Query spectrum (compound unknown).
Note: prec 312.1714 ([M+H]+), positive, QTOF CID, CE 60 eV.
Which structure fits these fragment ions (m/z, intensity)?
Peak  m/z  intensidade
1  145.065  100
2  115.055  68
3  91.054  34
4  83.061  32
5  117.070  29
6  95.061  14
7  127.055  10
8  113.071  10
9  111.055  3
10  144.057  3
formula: C18H21N3O2
smiles: Cc1oc2ccccc2c1CNC1CCOC1c1ccnn1C
